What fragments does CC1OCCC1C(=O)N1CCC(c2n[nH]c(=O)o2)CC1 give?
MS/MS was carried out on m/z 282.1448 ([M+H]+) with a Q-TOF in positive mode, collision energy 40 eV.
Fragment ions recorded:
• 170.0933;100 C7H12N3O2+
• 125.0720;71 C6H9N2O+
• 168.0779;50 C7H10N3O2+
• 153.0666;46 C7H9N2O2+
• 152.0829;34 C7H10N3O+
• 112.0763;33 C6H10NO+
• 196.0727;25 C8H10N3O3+
• 110.0608;14 C6H8NO+
• 264.1339;12 C13H18N3O3+
• 140.0828;12 C6H10N3O+
• 84.0814;11 C5H10N+
• 109.0771;10 C6H9N2+
• 196.1099;10 C9H14N3O2+
• 97.0765;9 C5H9N2+
• 221.1293;9
• 82.0654;8 C5H8N+
• 80.0501;6 C5H6N+
• 111.0566;5 C5H7N2O+
• 95.0499;5 C6H7O+
• 114.0309;5
